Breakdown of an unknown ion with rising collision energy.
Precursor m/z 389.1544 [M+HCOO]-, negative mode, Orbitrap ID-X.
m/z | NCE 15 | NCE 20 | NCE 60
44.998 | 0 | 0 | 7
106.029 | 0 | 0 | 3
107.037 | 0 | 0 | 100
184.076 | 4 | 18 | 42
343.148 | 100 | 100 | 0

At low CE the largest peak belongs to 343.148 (C19H23N2O2S-); by high CE, 107.037 (C6H5NO-) is largest.
Give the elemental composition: C19H24N2O2S. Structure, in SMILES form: CC(C)OCCCNC(=S)Nc1ccc(Oc2ccccc2)cc1.
